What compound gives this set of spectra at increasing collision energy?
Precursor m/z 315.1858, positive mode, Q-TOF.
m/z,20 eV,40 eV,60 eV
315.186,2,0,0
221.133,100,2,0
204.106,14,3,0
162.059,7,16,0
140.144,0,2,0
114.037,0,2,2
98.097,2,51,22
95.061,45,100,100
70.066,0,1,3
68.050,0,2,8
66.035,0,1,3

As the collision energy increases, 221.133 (C9H21N2O2S+) gives way to 95.061 (C5H7N2+) as the dominant ion.
Q: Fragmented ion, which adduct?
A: [M+H]+
Q: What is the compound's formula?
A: C14H26N4O2S
Q: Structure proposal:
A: Cc1n[nH]cc1CNC1CCN(S(=O)(=O)C(C)C)CC1C
